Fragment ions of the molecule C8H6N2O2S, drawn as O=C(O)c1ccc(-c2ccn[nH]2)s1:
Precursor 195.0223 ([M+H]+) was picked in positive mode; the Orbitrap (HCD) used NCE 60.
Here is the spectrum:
intense, > 30 % | 124.0212 97.0103 80.0491
moderate, 5–30 % | 151.0320 [C7H7N2S+] 150.0243 [C7H6N2S+] 122.0055 121.0102 118.0522 110.0055 107.0600 106.0521 105.0444 95.0488 82.9946 [C4H3S+] 53.0383 42.0337
